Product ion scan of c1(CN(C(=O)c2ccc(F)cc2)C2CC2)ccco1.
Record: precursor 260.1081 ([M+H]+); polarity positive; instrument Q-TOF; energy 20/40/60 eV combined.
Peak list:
75.0228 | 3 "C6H3+"
81.0335 | 100 "C5H5O+"
95.0295 | 21 "C6H4F+"
123.0247 | 63 "C7H4FO+"
260.1098 | 3 "C15H15FNO2+"
CCS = 153.3
